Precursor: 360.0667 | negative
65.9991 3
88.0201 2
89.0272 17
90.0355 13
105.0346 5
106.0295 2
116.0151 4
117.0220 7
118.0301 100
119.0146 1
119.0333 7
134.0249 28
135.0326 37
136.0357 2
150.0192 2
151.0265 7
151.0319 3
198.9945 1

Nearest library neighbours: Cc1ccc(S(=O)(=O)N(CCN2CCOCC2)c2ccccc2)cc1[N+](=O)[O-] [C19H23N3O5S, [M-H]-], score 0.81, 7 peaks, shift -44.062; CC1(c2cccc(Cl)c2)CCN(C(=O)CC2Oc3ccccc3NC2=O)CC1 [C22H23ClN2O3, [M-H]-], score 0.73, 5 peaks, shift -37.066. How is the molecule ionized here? [M-H]-. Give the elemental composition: C16H15N3O5S. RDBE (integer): 11. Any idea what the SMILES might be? c1cccc2c1CC(C(N)=O)N2S(=O)(=O)c1ccc(C)c([N+](=O)[O-])c1. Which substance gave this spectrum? (2S)-1-(4-methyl-3-nitrobenzenesulfonyl)-2,3-dihydro-1H-indole-2-carboxamide. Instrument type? Bruker timsTOF Pro 2. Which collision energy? 40 eV. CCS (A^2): 176.2.
